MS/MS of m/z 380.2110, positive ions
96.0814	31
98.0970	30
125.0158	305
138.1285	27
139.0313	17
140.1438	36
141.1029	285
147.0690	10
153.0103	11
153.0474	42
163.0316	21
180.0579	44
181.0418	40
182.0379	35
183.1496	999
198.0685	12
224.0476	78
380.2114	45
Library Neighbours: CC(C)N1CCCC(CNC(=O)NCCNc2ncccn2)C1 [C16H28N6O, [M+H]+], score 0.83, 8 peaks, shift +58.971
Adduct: [M+H]+
Neutral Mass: 379.2027
Formula: C20H30ClN3O2
Diagnostic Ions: 125.0158 = chlorobenzyl
Smiles: CC(C)N1CCCC(CNC(=O)N2CCC(O)C2c2ccc(Cl)cc2)C1
Name: rac-(2R,3R)-2-(4-chlorophenyl)-3-hydroxy-N-{[1-(propan-2-yl)piperidin-3-yl]methyl}pyrrolidine-1-carboxamide
Instrument: Bruker timsTOF Pro 2
Collision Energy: 40 eV
Ccs: 189.3
